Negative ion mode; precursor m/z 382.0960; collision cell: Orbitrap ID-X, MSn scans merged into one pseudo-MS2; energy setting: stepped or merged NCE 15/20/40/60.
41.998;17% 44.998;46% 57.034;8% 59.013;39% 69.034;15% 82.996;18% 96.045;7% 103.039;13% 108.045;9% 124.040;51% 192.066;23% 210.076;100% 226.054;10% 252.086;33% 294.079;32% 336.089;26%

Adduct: [M+HCOO]-
Formula: C16H19NO5S
Groups: ester, amide, alcohol, furan, thiophene
Smiles: CC(=O)OC(C)(C)C(=O)NCC(O)(c1ccco1)c1cccs1
Name: 1-((2-(furan-2-yl)-2-hydroxy-2-(thiophen-2-yl)ethyl)amino)-2-methyl-1-oxopropan-2-yl acetate
